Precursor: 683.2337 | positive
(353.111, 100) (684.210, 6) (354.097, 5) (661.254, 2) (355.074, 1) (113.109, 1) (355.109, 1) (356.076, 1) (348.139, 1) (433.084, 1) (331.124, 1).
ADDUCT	[2M+Na]+
NEUTRAL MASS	330.1216
FORMULA	C17H18N2O5
PRECURSOR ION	C34H36N4NaO10+
FRAGMENTS	353.111 C17H18N2NaO5+
SMILES	O=C1CC(Cc2ccc(C(=O)N3CCCC3C(=O)O)cc2)C(=O)N1
INSTRUMENT	Bruker timsTOF Pro 2
COLLISION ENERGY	20 eV
CCS	237.4
